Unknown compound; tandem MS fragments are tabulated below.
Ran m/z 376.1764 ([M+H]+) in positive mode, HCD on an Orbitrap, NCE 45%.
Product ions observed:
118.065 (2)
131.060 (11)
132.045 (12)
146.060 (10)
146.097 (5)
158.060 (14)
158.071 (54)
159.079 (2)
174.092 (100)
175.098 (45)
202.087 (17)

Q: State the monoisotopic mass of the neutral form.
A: 375.1695
Q: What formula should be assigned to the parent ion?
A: C21H22N5O2+
Q: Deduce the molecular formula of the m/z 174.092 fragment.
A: C11H12NO+
Q: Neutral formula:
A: C21H21N5O2
Q: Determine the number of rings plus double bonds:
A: 14
Q: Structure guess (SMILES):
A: O=C(CCC1Cc2ccccc2NC1=O)NCc1ccc(-n2ccnc2)nc1
